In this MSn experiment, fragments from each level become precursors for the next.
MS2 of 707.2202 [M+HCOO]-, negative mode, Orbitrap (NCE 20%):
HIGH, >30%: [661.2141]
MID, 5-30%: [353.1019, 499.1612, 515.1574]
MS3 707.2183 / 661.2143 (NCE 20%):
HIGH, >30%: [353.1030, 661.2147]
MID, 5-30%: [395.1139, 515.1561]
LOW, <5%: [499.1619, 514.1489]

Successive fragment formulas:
C33H39O17-, minus CH2O2 gives C32H37O15-
FORMULA	C32H38O15
CLASS	Flavonoids
SMILES	CC(C)=CCc1c(OC2OC(CO)C(O)C(O)C2O)cc(O)c2c(=O)c(OC3OC(C)C(O)C(O)C3O)c(-c3ccc(O)cc3)oc12
NAME	Epimedoside A
